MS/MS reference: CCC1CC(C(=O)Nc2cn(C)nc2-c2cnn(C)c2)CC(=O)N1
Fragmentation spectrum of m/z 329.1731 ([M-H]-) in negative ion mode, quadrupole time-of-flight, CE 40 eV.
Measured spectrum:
329.174[12] <C16H21N6O2->;
300.147[38] <C15H18N5O2->;
299.127[12] <C14H15N6O2->;
288.147[16] <C14H18N5O2->;
257.092[19] <C12H11N5O2->;
188.058[21] <C8H6N5O->;
176.094[100] <C8H10N5->;
161.071[30];
152.072[37] <C8H10NO2->;
147.068[15] <C7H7N4->;
146.047[29];
145.052[13] <C7H5N4->;
135.067[78];
124.077[20] <C7H10NO->;
123.032[8];
120.044[17] <C7H6NO->
CCS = 182.0
